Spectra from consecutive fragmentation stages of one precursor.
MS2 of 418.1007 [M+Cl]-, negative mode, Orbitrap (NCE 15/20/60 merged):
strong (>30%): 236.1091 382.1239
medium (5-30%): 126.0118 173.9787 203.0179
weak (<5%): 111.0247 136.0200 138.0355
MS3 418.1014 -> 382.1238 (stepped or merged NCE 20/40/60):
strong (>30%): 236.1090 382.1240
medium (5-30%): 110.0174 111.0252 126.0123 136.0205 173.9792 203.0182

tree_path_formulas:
C17H22ClFN3O4S- -(ClH)-> C17H21FN3O4S-
Q: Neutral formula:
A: C17H22FN3O4S
Q: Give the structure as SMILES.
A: CCOc1ccc(S(=O)(=O)Nc2cnn(CC3CCOCC3)c2)cc1F
